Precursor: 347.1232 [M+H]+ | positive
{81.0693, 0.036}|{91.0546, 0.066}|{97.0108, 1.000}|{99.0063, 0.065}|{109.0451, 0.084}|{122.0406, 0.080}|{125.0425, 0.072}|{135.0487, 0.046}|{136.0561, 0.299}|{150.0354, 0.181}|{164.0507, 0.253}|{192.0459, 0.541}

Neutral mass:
346.1151
Formulas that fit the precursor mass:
C13H22F4N2S2 (-0.4 ppm), C18H19FN2O2S (+2.3 ppm), C19H20FO3P (+7.3 ppm), C16H27O2PS2 (-8.9 ppm); 89 CHNOPSFCl formulas within 10 ppm
State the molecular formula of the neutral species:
C18H19FN2O2S
Compute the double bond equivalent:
10
Give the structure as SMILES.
CC(Cc1cccs1)N(C)C(=O)c1cc2c(cc1F)NC(=O)CC2
Name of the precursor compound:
7-fluoro-N-methyl-2-oxo-N-[1-(thiophen-2-yl)propan-2-yl]-1,2,3,4-tetrahydroquinoline-6-carboxamide
MS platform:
Bruker timsTOF Pro 2
Energy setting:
60 eV
Collision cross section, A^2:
177.9
